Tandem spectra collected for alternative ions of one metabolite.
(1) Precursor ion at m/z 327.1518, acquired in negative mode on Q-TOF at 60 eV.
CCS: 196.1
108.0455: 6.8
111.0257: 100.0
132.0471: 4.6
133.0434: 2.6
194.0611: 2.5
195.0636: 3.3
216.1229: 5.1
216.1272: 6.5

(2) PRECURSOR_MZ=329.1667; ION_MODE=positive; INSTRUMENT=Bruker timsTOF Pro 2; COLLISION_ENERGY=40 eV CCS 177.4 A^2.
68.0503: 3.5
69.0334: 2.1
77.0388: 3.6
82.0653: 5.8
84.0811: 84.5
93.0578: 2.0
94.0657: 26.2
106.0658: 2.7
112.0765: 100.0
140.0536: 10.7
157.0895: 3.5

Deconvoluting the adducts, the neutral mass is 328.1591 from 327.1518 as [M-H]-, 328.1594 from 329.1667 as [M+H]+.
{"formula": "C19H21FN2O2", "fragments": "from the [M-H]- precursor, 216.1272 C13H16N2O-; 111.0257 C6H4FO-; 108.0455 C6H6NO-", "name": "N-{3-[(3-fluorophenoxy)methyl]phenyl}piperidine-4-carboxamide", "smiles": "O=C(Nc1cccc(COc2cccc(F)c2)c1)C1CCNCC1"}
